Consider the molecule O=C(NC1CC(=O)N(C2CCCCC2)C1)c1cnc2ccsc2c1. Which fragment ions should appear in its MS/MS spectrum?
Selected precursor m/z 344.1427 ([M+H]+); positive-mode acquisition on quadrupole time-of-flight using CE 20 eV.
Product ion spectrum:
84.045 Th, 67 "C4H6NO+" | 162.001 Th, 155 "C8H4NOS+" | 166.123 Th, 999 "C10H16NO+" | 179.028 Th, 176 "C8H7N2OS+" | 262.065 Th, 238 "C12H12N3O2S+" | 344.143 Th, 809 "C18H22N3O2S+"
